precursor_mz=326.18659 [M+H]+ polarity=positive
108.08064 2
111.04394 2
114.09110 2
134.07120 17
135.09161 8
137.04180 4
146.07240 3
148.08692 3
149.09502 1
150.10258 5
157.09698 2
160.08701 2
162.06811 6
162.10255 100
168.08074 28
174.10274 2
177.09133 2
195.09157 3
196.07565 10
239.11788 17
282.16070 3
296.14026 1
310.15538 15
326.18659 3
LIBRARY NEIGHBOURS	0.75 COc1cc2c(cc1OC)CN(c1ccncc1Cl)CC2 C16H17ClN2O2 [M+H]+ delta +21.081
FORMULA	C19H23N3O2
NAME	4-(6,7-dimethoxy-1,2,3,4-tetrahydroisoquinolin-2-yl)-5,6,7,8-tetrahydroquinazoline
SMILES	COc1cc2c(cc1OC)CN(c1ncnc3c1CCCC3)CC2
INSTRUMENT	Orbitrap ID-X
COLLISION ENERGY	60% (normalized)
